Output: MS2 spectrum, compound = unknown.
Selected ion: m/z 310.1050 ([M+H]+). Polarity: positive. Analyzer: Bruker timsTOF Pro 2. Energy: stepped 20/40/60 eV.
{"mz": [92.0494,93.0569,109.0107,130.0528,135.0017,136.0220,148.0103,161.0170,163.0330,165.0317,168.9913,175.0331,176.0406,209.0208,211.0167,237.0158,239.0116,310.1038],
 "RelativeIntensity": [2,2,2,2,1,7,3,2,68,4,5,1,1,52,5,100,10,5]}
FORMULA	C14H19N3OS2
SMILES	c1(C)sc2ncnc(SCC(=O)NC(C)(C)C)c2c1C
